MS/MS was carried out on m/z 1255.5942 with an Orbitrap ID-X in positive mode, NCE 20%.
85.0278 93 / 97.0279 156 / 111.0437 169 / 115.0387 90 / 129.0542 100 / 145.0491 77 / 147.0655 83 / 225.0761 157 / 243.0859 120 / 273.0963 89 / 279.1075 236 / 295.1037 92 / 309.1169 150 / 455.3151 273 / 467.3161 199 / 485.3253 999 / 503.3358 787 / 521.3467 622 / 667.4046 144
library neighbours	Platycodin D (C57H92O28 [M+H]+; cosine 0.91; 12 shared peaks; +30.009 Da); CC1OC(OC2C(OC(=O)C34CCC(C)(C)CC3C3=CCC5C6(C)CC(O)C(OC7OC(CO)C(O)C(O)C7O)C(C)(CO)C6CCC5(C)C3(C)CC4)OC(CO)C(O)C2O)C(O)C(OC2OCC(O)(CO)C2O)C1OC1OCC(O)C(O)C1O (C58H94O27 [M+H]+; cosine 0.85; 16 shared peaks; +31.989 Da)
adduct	[M+H]+
formula	C58H94O29
fragments	309.1169 C12H21O9+, 279.1075 C11H19O8+, 243.0859 C11H15O6+, 129.0542 C6H9O3+, 97.0279 C5H5O2+
np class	Terpenoids / Triterpenoids
smiles	CC1OC(OC2C(OC(=O)C34CCC(C)(C)CC3C3=CCC5C6(C)CC(O)C(OC7OC(COC8OC(CO)C(O)C(O)C8O)C(O)C(O)C7O)C(CO)(CO)C6CCC5(C)C3(C)CC4O)OCC(O)C2O)C(O)C(O)C1OC1OCC(O)C(O)C1O
name	Deapi-platycodin D3
main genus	Platycodon
